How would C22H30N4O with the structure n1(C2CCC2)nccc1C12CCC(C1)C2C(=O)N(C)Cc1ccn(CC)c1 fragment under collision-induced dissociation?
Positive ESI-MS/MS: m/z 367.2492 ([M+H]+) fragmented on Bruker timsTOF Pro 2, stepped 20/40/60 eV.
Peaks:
+++ (30-100%): 108.082,367.250
++ (5-30%): 80.050,229.135,162.129
+ (0-5%): 133.078,272.176
CCS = 193.5
